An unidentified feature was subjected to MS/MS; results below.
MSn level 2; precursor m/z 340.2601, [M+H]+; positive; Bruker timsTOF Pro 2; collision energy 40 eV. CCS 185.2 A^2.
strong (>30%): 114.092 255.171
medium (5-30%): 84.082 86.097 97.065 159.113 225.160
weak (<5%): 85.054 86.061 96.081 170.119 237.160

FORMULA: C18H33N3O3
NAME: 4-ethyl-N-{[4-(piperidin-1-yl)oxan-4-yl]methyl}morpholine-2-carboxamide
SMILES: CCN1CCOC(C(=O)NCC2(N3CCCCC3)CCOCC2)C1
